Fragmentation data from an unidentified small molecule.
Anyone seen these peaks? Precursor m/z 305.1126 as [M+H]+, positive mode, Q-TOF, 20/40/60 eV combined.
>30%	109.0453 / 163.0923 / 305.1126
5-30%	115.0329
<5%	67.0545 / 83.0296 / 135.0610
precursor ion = C16H18FN2OS+
diagnostic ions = 109.0453 = fluorobenzyl
formula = C16H17FN2OS
rdbe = 9
groups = amide; benzene ring; thiazole; aryl fluoride
smiles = C1CCC(C(=O)Nc2nc(C)cs2)(c2ccccc2F)C1
